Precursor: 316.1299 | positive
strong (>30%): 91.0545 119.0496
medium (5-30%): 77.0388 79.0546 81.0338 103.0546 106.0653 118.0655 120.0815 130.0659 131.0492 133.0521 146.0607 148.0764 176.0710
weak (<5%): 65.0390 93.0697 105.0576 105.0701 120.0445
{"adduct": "[M+H]+", "neutral_mass": "315.1219", "candidate_formulas": "C11H20F3N3O2S (-0.7 ppm), C16H17N3O4 (+2.3 ppm), C11H17F4N3O3 (+6.4 ppm), C7H16F3N9S (+7.9 ppm), C15H20F2NO2P (+8.4 ppm); 44 CHNOPSFCl formulas within 10 ppm", "formula": "C16H17N3O4", "fragments": "148.0764 C9H10NO+, 119.0496 C8H7O+, 91.0545 C7H7+", "smiles": "c1cc2c(cc1C(C)NC(=O)NCc1ccco1)NC(=O)CO2", "instrument": "Bruker timsTOF Pro 2", "collision_energy": "60 eV", "ccs": "174.0"}
